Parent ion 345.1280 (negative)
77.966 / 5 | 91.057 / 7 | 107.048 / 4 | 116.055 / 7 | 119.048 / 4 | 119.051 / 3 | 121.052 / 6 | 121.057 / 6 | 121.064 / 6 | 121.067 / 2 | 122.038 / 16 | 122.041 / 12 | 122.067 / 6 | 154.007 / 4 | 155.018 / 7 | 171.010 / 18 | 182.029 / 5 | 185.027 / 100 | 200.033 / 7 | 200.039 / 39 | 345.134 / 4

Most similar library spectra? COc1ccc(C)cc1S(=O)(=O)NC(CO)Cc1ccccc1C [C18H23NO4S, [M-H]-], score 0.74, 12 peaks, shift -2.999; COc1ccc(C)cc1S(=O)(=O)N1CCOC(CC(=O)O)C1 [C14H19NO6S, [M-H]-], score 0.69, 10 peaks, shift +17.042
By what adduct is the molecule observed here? [M-H]-
Molecule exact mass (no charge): 346.1351
Determine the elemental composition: C18H22N2O3S
Key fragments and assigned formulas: 200.039 C8H10NO3S-, 185.027 C8H9O3S-, 182.029 C8H8NO2S-, 155.018 C7H7O2S-, 91.057 C7H7-, 77.966 NO2S-
Present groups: methoxy, secondary amine, sulfonamide, benzene ring, pyrrolidine
Elucidated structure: COc1ccc(C)cc1S(=O)(=O)NC1CNCC1c1ccccc1
What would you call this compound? rac-2-methoxy-5-methyl-N-[(3R,4S)-4-phenylpyrrolidin-3-yl]benzene-1-sulfonamide
Instrument: Bruker timsTOF Pro 2
Collision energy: 40 eV
Collision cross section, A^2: 179.8
